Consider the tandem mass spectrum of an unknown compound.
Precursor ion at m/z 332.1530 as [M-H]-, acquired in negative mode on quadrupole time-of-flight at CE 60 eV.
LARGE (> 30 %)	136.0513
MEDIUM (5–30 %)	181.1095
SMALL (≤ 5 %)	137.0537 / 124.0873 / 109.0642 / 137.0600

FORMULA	C16H20FN5O2
GROUPS	amide, urea, benzene ring, pyrazole, aryl fluoride
SMILES	n1c(C)c(NC(=O)CNC(=O)NCc2ccc(F)cc2)c(C)n1C
